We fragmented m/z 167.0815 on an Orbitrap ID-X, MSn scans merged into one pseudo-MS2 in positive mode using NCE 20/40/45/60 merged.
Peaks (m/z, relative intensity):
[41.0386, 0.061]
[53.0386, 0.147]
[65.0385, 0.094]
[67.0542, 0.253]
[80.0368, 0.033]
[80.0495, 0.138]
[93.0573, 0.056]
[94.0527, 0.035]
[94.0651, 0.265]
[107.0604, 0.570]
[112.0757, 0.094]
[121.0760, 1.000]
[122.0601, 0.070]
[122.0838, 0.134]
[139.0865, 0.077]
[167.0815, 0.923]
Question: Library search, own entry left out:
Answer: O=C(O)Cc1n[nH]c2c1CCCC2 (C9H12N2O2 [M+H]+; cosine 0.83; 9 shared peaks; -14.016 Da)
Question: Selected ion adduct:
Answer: [M+H]+
Question: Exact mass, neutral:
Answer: 166.0742
Question: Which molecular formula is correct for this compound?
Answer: C8H10N2O2
Question: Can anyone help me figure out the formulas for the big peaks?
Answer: 139.0865 C7H11N2O+; 122.0838 C7H10N2+; 121.0760 C7H9N2+; 107.0604 C6H7N2+; 94.0527 C5H6N2+; 80.0368 C4H4N2+; 53.0386 C4H5+; 41.0386 C3H5+
Question: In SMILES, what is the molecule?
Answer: CC(C)(C(=O)O)c1cncnc1
Question: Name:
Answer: 2-methyl-2-(pyrimidin-5-yl)propanoic acid
